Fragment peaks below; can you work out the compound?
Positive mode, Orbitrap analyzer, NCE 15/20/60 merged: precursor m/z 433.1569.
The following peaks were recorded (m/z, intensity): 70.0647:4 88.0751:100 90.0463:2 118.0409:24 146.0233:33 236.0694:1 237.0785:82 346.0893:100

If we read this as [M+H]+, the neutral should be 433.1569 - 1.0073 = 432.1496 Da.
Mass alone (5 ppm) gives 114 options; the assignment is C25H24N2O3S, error -2.6 ppm, RDBE 15.
Top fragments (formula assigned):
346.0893 C21H16NO2S+, loss of morpholine (C4H9NO)
237.0785 C15H11NO2+, loss of C10H14NOS
146.0233 C8H4NO2+, loss of C17H21NOS
118.0409 C8H6O+, loss of C17H19N2O2S
88.0751 C4H10NO+, loss of C21H15NO2S
70.0647 C4H8N+, loss of C21H17NO3S
Substructure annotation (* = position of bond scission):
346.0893 *C(=O)c1ccccc1NC(=O)c1ccc(CSc2ccccc2)cc1
237.0785 *Cc1ccc(C(=O)Nc2ccccc2C(*)=O)cc1
146.0233 *C(=O)Nc1ccccc1C(*)=O
118.0409 *Cc1ccc(C(*)=O)cc1
Hence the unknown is O=C(Nc1ccccc1C(=O)N1CCOCC1)c1ccc(CSc2ccccc2)cc1, corresponding to C25H24N2O3S.
